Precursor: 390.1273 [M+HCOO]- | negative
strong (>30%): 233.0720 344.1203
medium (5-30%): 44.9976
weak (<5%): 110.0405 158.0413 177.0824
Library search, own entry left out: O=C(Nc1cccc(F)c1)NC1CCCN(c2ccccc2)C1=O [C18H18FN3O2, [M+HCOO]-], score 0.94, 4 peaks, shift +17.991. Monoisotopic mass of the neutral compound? 345.1289. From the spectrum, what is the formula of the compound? C18H17F2N3O2. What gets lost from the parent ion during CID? CH2O2 (formic acid from the adduct) to 344.1203. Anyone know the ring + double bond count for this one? 11. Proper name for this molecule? 3-[1-(4-FLUORO-3-METHYLPHENYL)-2-OXOPYRROLIDIN-3-YL]-1-(4-FLUOROPHENYL)UREA. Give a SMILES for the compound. Cc1cc(N2CCC(NC(=O)Nc3ccc(F)cc3)C2=O)ccc1F. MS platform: Orbitrap ID-X. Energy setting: 20% (normalized).
